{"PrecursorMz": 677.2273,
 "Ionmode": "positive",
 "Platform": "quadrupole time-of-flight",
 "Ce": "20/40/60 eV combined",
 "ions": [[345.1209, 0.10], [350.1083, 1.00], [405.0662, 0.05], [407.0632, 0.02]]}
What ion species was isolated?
[2M+Na]+
Mass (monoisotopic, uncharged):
327.1183
Formula:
C18H15F2N3O
In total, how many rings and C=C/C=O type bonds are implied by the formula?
12
